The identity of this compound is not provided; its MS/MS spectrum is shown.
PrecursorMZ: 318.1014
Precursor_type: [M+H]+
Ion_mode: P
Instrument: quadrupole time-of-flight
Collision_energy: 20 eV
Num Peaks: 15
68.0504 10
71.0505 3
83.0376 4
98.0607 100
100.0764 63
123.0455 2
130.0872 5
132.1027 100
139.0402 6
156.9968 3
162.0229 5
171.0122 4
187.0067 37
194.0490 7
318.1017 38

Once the [M+H]+ adduct is accounted for, M = 318.1014 - 1.0073 = 317.0941 Da.
Elemental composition C13H19NO6S (+2.6 ppm, RDBE 5), picked from 53 formulas within 10 ppm.
Proposed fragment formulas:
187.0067 C7H7O4S+, loss of C6H13NO2
132.1027 C6H14NO2+, loss of C7H6O4S
100.0764 C5H10NO+, loss of C8H10O5S
98.0607 C5H8NO+, loss of C8H12O5S
68.0504 C4H6N+, loss of C9H14O6S
The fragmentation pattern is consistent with COc1cccc(O)c1S(=O)(=O)N1CC(OC)C(OC)C1, formula C13H19NO6S.
